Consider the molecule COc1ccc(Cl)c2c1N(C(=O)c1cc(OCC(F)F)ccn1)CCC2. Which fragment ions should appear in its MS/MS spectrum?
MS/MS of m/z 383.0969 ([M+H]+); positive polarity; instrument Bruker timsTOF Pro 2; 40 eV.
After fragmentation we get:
tall, >30%:
158.0418
medium, 5-30%:
176.0527 182.0375 197.0610 332.0981 347.1211
short, <5%:
196.0534
